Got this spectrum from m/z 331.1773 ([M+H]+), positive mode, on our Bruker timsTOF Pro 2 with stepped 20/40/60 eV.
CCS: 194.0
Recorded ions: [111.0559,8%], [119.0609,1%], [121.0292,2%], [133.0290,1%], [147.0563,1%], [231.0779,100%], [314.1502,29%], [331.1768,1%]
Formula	C17H22N4O3
Groups	amide, primary amine, benzene ring
Smiles	CCc1nc(COc2ccc(C(=O)NCC(N)C3CC3)cc2)no1
